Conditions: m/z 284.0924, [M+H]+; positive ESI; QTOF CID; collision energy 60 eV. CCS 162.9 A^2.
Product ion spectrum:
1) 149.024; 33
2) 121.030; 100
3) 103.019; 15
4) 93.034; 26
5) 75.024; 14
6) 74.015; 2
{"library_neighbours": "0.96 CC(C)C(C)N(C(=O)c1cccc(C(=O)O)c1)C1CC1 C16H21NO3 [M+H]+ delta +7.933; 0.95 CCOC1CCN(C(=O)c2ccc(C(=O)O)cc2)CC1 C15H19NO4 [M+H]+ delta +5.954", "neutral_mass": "283.0845", "formula": "C16H13NO4", "smiles": "N1(C(=O)c2cccc(C(=O)O)c2)CCOc2ccccc21"}
